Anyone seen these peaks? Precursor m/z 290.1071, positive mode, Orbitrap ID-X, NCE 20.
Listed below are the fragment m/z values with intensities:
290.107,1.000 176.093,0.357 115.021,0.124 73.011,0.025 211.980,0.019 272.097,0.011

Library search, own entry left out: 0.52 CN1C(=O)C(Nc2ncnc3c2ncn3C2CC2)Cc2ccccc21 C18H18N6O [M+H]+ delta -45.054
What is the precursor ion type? [M+H]+
Suggest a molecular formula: C13H15N5OS
The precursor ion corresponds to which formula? C13H16N5OS+
Write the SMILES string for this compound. Cc1nc(-c2ccnc(NC(=O)CC3CSC3)c2)n[nH]1
